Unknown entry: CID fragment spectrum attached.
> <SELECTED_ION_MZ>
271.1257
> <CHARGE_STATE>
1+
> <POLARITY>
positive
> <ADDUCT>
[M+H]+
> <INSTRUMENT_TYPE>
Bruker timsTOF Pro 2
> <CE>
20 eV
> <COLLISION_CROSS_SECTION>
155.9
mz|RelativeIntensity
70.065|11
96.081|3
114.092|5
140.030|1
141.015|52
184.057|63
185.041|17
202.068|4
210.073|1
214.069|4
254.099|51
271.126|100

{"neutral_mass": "270.1180", "precursor_ion": "C13H17F2N2O2+", "fragments": "254.099 C13H14F2NO2+; 214.069 C10H10F2NO2+; 202.068 C9H10F2NO2+; 185.041 C9H7F2O2+; 184.057 C9H8F2NO+; 141.015 C7H3F2O+; 114.092 C6H12NO+; 70.065 C4H8N+", "neutral_losses": "H3N (ammonia) to 254.099; C4H9NO (morpholine) to 184.057", "formula": "C13H16F2N2O2", "rdbe": "6", "smiles": "CC(N)C1CN(C(=O)c2cccc(F)c2F)CCO1", "name": "1-[4-(2,3-difluorobenzoyl)morpholin-2-yl]ethan-1-amine"}
